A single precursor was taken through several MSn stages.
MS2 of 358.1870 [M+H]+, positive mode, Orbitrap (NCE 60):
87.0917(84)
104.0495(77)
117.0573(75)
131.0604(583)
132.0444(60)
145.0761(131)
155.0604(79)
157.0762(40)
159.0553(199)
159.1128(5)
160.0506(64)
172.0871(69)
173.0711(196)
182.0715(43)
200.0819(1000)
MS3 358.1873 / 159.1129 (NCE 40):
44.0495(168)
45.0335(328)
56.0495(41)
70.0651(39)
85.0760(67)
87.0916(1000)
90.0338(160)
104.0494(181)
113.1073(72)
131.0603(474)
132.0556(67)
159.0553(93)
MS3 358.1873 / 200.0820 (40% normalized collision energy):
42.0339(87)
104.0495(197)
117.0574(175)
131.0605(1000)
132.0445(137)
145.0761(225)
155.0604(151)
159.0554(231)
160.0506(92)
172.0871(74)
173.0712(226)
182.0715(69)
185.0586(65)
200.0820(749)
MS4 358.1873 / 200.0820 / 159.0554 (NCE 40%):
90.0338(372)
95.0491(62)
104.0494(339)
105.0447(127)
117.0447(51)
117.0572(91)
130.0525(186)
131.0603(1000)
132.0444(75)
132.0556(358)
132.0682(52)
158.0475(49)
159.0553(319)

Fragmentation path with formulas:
C18H24N5O3+, minus C11H9N3O gives C7H15N2O2+
C18H24N5O3+, minus C7H14N2O2 gives C11H10N3O+, minus C2H3N gives C9H7N2O+
Q: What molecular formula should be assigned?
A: C18H23N5O3
Q: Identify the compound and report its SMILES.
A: Cc1ccn(-c2ccccc2NC(=O)N2CCN(C(=O)C(C)O)CC2)n1
